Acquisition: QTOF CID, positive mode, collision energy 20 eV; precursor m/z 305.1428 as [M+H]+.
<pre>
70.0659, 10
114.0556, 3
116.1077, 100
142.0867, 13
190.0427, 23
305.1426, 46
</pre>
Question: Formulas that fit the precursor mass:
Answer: C12H18F2N4O3 (+2.7 ppm), C7H19ClF2N8O (+5.5 ppm), C13H25N2O2PS (-6.3 ppm), C9H22F2N4O3S (-8.4 ppm), C7H16F4N8O (-9.2 ppm); 31 CHNOPSFCl formulas within 10 ppm
Question: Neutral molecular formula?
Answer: C12H18F2N4O3
Question: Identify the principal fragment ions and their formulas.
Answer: 190.0427 C6H6F2N3O2+; 142.0867 C7H12NO2+; 116.1077 C6H14NO+; 114.0556 C5H8NO2+; 70.0659 C4H8N+
Question: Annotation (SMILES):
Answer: CCOC1CCN(C(=O)Nc2cc(OC(F)F)n(C)n2)C1
